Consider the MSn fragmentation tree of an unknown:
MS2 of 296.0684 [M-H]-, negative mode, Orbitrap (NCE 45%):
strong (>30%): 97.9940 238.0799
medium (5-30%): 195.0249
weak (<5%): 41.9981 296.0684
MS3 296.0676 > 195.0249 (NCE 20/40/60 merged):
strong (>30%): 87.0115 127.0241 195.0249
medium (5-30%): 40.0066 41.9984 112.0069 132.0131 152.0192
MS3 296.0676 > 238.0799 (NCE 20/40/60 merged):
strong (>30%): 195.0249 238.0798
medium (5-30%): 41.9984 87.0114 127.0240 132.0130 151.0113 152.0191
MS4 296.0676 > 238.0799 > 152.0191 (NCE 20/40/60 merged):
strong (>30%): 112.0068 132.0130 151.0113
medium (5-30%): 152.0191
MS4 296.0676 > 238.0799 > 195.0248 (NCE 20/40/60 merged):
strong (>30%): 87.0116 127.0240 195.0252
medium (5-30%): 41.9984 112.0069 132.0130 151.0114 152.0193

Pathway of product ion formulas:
C13H12F2N3OS- -(C2H2S)-> C11H10F2N3O- -(C4H8NO)-> C7H2F2N2-
Molecular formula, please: C13H13F2N3OS. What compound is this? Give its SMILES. CCCNc1c(F)cc(C(=O)Nc2nccs2)cc1F.
